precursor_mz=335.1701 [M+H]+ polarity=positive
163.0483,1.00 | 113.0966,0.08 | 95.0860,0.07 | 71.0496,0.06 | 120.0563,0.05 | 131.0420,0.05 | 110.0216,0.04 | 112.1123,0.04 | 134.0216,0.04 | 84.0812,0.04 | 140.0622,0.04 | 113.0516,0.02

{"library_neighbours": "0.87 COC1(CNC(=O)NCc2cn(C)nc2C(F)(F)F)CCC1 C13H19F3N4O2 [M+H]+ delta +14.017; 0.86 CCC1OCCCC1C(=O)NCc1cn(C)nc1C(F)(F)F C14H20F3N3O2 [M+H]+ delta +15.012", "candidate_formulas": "C16H25ClF2N2O (+1.4 ppm), C14H21F3N4O2 (+3.5 ppm), C12H18N10O2 (+4.2 ppm), C19H24ClFN2 (+4.8 ppm), C17H28F2S2 (+8.3 ppm); 35 CHNOPSFCl formulas within 10 ppm", "formula": "C14H21F3N4O2", "groups": "urea, pyrazole, trifluoromethyl", "smiles": "CCC(NC(=O)NCc1cn(C)nc1C(F)(F)F)C1CCCO1", "instrument": "Bruker timsTOF Pro 2", "collision_energy": "60 eV"}
